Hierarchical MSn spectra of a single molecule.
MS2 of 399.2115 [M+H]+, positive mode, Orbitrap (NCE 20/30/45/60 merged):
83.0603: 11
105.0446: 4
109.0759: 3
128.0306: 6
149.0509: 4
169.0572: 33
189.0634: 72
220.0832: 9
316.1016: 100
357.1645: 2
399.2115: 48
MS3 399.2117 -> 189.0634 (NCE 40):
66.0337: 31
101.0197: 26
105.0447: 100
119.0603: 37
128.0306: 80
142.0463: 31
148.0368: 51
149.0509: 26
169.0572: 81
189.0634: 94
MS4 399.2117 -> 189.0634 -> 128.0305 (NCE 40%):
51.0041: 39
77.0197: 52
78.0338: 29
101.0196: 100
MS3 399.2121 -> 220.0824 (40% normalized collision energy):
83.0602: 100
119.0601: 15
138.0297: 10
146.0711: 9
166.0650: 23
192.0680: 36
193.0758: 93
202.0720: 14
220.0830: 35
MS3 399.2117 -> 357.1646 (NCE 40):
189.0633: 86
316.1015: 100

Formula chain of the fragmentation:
C18H26F3N6O+ -(C10H18N4O)-> C8H8F3N2+ -(C2H4FN)-> C6H4F2N+
C18H26F3N6O+ -(C3H6)-> C15H20F3N6O+
Q: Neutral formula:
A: C18H25F3N6O
Q: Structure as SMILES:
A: CCCN(CCC)C(=O)c1cc2n(n1)C(C(F)(F)F)CC(c1cnn(C)c1)N2
